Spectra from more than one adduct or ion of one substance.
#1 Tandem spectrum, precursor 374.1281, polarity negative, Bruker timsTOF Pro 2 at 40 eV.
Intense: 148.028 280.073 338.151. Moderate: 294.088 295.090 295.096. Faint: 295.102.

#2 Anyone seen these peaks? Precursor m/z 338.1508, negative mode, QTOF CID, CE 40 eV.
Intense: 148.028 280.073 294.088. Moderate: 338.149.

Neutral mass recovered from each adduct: 339.1587 from 374.1281 as [M+Cl]-, 339.1581 from 338.1508 as [M-H]-.
Elemental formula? C19H21N3O3. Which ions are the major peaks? from the [M+Cl]- precursor, 338.151 C19H20N3O3-; 295.096 C16H13N3O3-; 294.088 C16H12N3O3-; 280.073 C15H10N3O3-. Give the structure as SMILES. CCN(c1ccc(C(=O)Nc2ccc3oc(=O)[nH]c3c2)cc1)C(C)C.
